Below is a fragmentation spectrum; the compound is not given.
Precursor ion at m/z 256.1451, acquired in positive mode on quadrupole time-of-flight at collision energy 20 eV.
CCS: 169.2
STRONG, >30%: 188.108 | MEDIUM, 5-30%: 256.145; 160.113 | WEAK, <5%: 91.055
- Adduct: [M+H]+
- What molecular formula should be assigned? C15H17N3O
- Proposed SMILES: O=C(c1ccc(Cn2ccnc2)cc1)N1CCCC1
